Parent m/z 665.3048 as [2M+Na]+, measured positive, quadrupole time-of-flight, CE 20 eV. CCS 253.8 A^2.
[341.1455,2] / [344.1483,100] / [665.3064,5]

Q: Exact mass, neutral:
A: 321.1576
Q: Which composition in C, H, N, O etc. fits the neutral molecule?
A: C17H23NO5
